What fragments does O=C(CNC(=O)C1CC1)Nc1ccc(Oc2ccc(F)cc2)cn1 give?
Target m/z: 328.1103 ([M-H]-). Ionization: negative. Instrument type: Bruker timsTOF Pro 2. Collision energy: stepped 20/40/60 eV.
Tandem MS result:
**Abundant** 108.0325; 203.0625; 328.1097
**Less abundant** 124.0401; 243.0569
**Low abundance** 84.0454
